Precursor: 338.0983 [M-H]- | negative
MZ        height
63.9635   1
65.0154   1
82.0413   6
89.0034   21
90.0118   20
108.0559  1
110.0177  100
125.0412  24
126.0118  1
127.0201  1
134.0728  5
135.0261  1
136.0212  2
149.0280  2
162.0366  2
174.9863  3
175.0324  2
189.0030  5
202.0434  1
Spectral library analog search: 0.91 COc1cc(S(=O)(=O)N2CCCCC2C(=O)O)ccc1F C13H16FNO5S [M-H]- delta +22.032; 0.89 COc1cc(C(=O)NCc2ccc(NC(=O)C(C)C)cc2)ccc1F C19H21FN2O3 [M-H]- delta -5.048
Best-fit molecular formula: C15H18FN3O3S
Fragment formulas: 189.0030 C7H6FO3S-, 134.0728 C7H8N3-, 125.0412 C7H6FO-, 89.0034 C6HO-, 82.0413 C3H4N3-
Tentative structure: COc1cc(S(=O)(=O)Nc2ccnn2C(C)C2CC2)ccc1F
Which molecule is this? N-[1-(1-cyclopropylethyl)-1H-pyrazol-5-yl]-4-fluoro-3-methoxybenzene-1-sulfonamide
MS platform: Bruker timsTOF Pro 2
CE: 60 eV
CCS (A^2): 174.6
